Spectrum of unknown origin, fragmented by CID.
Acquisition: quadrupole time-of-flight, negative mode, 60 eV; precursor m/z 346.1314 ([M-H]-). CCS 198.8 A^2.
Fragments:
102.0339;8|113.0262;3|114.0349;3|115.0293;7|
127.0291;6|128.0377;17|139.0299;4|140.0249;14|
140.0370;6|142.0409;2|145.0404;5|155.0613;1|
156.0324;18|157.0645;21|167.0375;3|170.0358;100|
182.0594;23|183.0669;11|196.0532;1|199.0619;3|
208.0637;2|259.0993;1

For [M-H]- the neutral molecule weighs 346.1314 + 1.0073 = 347.1387.
Formula: C19H17N5O2, +1.3 ppm, RDBE 14 (one of 62 candidates at 10 ppm).
Fragment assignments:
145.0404 C8H5N2O-, loss of C11H11N3O
140.0370 C9H4N2-, loss of C10H12N3O2
140.0249 C8H2N3-, loss of C11H14N2O2
139.0299 C9H3N2-, loss of C10H13N3O2
128.0377 C8H4N2-, loss of C11H12N3O2
127.0291 C8H3N2-, loss of C11H13N3O2
115.0293 C7H3N2-, loss of C12H13N3O2
Cleavage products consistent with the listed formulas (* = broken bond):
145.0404 *c1ccc(-c2nc(*)no2)cc1
140.0249 *c1ccc(-c2nnc(*)[nH]2)cc1
With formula C19H17N5O2, the structure that explains the spectrum is COc1ccc(Cc2noc(-c3ccc(-c4nnc(C)[nH]4)cc3)n2)cc1.
